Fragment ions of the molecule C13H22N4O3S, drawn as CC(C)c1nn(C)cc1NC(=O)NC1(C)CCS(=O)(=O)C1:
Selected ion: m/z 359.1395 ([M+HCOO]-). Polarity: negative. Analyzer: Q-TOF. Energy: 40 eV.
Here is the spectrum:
strong (>30%): 78.9851 [CH3O2S-]
medium (5-30%): 63.9622 [O2S-] 131.0174 [C5H7O2S-] 148.0439 [C5H10NO2S-] 181.1092 [C8H13N4O-]
weak (<5%): 138.1034 [C7H12N3-] 164.0822 [C8H10N3O-]
